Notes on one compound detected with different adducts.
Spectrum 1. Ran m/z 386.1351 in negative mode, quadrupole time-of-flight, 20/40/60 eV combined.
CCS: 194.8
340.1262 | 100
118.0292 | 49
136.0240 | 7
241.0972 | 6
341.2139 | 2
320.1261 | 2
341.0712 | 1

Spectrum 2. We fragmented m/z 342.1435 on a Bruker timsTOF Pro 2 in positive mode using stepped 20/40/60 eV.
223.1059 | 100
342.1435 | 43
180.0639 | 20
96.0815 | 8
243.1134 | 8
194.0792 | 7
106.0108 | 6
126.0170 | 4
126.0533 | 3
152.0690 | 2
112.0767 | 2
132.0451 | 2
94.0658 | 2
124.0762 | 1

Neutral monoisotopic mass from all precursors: 341.1369 from 386.1351 as [M+HCOO]-, 341.1362 from 342.1435 as [M+H]+.
Formula: C16H18F3N3O2
Fragments: from the [M+HCOO]- precursor, 340.1262 C16H17F3N3O2-; 241.0972 C14H13N2O2-; 118.0292 C7H4NO-
Smiles: O=C(NCC(F)(F)F)C1CCN(Cc2nc3ccccc3o2)CC1
